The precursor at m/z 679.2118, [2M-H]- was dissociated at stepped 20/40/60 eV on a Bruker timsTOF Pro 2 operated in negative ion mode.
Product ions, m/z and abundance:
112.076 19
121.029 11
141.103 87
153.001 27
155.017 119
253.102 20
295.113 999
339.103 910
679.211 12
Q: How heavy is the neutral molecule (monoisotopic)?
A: 340.1093
Q: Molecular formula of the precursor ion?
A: C30H39N4O10S2-
Q: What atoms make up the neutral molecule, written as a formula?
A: C15H20N2O5S
Q: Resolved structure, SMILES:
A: N1(S(=O)(=O)Cc2ccccc2)CCC(NC(=O)CC(=O)O)CC1
Q: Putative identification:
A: 2-[(1-phenylmethanesulfonylpiperidin-4-yl)carbamoyl]acetic acid
